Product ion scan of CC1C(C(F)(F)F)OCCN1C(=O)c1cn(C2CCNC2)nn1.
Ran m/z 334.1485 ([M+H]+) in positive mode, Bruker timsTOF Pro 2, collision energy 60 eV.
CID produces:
68.0507 19 <C4H6N+>
70.0659 100 <C4H8N+>
80.0504 7
81.0456 41
94.0655 15 <C6H8N+>
109.0401 45
125.0159 6
170.0796 5 <C6H11F3NO+>
